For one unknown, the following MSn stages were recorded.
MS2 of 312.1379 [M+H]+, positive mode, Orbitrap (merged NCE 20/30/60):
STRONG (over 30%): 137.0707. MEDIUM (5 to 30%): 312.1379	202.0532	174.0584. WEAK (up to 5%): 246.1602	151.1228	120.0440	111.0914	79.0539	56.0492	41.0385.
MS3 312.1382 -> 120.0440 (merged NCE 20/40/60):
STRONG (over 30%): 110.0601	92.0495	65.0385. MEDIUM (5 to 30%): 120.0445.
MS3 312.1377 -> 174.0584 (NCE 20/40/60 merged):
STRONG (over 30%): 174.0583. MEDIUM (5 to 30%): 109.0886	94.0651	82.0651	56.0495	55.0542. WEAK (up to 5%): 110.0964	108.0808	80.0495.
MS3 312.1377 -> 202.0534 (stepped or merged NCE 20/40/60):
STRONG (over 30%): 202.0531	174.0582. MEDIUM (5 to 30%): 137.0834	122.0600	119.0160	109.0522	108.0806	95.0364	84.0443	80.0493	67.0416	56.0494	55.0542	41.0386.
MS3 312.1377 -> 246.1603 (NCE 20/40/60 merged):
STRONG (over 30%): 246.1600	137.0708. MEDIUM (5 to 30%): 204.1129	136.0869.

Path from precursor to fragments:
C14H22N3O3S+ -(C7H16N2O2S)-> C7H6NO+
C14H22N3O3S+ -(C7H10N2O)-> C7H12NO2S+
C14H22N3O3S+ -(C6H10N2)-> C8H12NO3S+
C14H22N3O3S+ -(H2O2S)-> C14H20N3O+
{"formula": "C14H21N3O3S", "smiles": "C=CCN(C(=O)c1c(C)nn(C)c1C)C1CCS(=O)(=O)C1"}
